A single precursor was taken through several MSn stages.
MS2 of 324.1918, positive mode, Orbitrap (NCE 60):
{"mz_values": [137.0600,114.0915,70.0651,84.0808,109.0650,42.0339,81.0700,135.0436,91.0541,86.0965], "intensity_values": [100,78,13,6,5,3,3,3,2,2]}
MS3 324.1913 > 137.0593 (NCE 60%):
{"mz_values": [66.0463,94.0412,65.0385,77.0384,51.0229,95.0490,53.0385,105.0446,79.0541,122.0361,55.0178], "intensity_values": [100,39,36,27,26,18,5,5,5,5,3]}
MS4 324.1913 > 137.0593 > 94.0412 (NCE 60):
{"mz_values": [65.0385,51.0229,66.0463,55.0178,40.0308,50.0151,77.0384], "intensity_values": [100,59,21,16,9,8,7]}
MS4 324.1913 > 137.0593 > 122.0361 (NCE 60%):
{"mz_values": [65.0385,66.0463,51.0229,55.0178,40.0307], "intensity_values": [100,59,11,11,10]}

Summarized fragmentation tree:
C16H26N3O4+ -(C8H17N3O2)-> C8H9O2+ -(C2H3O)-> C6H6O+
C16H26N3O4+ -(C8H17N3O2)-> C8H9O2+ -(CH3)-> C7H6O2+
Which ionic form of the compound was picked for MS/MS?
[M+H]+
Determine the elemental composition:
C16H25N3O4
What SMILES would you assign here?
COc1cccc(CNCCN2CCOCC2)c1OCC(N)=O
